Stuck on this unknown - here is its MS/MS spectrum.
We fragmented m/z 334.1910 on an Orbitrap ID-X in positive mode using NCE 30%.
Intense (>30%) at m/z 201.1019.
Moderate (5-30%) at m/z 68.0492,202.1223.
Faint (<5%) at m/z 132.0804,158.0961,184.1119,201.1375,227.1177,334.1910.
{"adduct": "[M+H]+", "neutral_mass": "333.1841", "precursor_ion": "C21H24N3O+", "fragments": "201.1375 C13H17N2+; 201.1019 C12H13N2O+; 184.1119 C13H14N+; 132.0804 C9H10N+; 68.0492 C4H6N+", "formula": "C21H23N3O", "rdbe": "12", "groups": "tertiary amine, urea, benzene ring, alkyne", "smiles": "Cc1ccccc1NC(=O)NCC#CCN1CCc2ccccc2C1"}
